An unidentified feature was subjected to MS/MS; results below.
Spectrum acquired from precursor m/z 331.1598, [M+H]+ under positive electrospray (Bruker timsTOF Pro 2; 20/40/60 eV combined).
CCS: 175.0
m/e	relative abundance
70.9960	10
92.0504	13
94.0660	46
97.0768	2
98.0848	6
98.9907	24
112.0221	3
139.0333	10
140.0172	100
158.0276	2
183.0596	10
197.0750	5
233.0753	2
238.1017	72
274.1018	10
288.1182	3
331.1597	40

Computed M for [M+H]+: 331.1598 - 1.0073 = 330.1525
Filtering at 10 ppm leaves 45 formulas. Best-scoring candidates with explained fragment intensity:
C14H23FN4O2S -0.2 ppm, 96%
C17H22N4OS +3.3 ppm, 96%
C14H26N4OS2 -6.9 ppm, 92%
Coverage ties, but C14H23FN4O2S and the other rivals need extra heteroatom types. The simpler C17H22N4OS is right (+3.3 ppm; RDBE 9).
Diagnostic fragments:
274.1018 C14H16N3OS+, loss of C3H7N
238.1017 C11H16N3OS+, loss of C6H7N
197.0750 C9H13N2OS+, loss of C8H10N2
183.0596 C8H11N2OS+, loss of C9H12N2
140.0172 C6H6NOS+, loss of C11H17N3
139.0333 C6H7N2S+, loss of C11H16N2O
98.0848 C5H10N2+, loss of C12H13N2OS
94.0660 C6H8N+, loss of C11H15N3OS
92.0504 C6H6N+, loss of C11H17N3OS
Pieces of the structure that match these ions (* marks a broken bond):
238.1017 *N1CCN(C(=O)c2nc(C)sc2C)C(C)C1
140.0172 *C(=O)c1nc(C)sc1C
98.0848 *N1CCN(*)C(C)C1
94.0660 *Cc1cccnc1
The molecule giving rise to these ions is Cc1nc(C(=O)N2CCN(Cc3cccnc3)CC2C)c(C)s1 (C17H22N4OS).
